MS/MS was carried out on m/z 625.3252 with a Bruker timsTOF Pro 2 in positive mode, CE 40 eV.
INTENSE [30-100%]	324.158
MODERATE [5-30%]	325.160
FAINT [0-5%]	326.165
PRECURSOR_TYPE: [2M+Na]+. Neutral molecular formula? C18H23NO3. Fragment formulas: 324.158 C18H23NNaO3+.
